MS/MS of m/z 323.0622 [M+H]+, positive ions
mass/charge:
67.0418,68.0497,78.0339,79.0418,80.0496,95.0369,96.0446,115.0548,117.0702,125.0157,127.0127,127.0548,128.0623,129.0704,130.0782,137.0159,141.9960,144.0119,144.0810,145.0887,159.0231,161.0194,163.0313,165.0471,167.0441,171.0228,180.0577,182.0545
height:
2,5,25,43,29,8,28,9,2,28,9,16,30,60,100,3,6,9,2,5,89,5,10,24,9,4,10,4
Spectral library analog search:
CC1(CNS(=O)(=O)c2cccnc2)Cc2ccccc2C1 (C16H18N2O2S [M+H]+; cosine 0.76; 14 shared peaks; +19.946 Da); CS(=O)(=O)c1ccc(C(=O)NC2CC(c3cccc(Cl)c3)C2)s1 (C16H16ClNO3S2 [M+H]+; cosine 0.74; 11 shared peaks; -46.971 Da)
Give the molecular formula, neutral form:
C15H15ClN2O2S
Output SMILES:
C1(C(NS(=O)(=O)c2cccnc2)c2ccc(Cl)cc2)CC1
Instrument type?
Bruker timsTOF Pro 2
CE:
40 eV
CCS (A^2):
169.1
